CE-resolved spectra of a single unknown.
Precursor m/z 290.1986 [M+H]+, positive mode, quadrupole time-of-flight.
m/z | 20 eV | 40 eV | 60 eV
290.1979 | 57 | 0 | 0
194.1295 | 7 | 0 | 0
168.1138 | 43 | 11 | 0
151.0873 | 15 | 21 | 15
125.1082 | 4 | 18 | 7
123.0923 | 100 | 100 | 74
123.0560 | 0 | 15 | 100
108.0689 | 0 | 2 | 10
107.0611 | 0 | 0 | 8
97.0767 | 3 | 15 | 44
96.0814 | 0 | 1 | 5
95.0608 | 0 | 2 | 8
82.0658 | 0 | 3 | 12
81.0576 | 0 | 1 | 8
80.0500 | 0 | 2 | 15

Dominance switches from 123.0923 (C7H11N2+) to 123.0560 (C6H7N2O+) across the collision energy range.
Chemical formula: C15H23N5O
Structure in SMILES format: CCn1nc(C)c(C(=O)NC(C)c2cnn(C)c2C)c1C
